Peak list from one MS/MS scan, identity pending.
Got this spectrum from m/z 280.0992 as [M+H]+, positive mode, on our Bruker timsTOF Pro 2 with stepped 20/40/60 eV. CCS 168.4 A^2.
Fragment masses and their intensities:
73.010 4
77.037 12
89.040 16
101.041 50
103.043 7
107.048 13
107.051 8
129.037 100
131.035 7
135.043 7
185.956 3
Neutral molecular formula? C14H17NO3S
Report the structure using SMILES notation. O=C(O)c1ccc(CNC(=O)C2CCSCC2)cc1
Library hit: 4-{[(thian-4-yl)formamido]methyl}benzoic acid
